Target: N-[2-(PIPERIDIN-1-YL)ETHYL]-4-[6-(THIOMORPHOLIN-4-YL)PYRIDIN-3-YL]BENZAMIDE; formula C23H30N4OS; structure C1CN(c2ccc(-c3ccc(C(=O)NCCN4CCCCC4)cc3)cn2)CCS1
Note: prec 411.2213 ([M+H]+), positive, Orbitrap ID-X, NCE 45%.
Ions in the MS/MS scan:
[{112.112, 5%}[C7H14N+] {283.054, 4%} {283.090, 33%}[C16H15N2OS+] {326.132, 100%}[C18H20N3OS+]]
